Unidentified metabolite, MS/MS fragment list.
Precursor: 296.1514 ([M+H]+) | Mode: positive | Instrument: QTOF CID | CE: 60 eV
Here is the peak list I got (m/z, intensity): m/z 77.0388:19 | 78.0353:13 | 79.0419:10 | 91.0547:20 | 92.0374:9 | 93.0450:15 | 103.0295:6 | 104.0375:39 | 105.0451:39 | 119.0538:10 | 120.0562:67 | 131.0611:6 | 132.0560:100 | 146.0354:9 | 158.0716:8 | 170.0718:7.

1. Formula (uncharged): C16H17N5O
2. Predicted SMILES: Cc1nnc(C23CCCC2CN(c2ccncc2C#N)C3)o1
3. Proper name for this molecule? 4-[(3aR,6aR)-3a-(5-methyl-1,3,4-oxadiazol-2-yl)-octahydrocyclopenta[c]pyrrol-2-yl]pyridine-3-carbonitrile
